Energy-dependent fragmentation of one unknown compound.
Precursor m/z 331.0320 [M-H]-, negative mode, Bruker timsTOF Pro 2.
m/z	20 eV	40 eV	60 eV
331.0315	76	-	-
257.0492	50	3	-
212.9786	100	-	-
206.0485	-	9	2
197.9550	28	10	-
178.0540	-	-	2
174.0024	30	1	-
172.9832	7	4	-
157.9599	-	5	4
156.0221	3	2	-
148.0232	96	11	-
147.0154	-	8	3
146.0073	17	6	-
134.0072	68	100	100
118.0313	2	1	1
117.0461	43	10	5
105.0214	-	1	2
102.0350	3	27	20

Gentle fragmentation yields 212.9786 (C9H6ClO2S-) as the main ion, while stronger fragmentation makes 134.0072 (C7H4NS-) the main ion.
Formula	C16H13ClN2O2S
Smiles	COc1ccc(Cl)c(NC(=O)CSc2ccc(C#N)cc2)c1
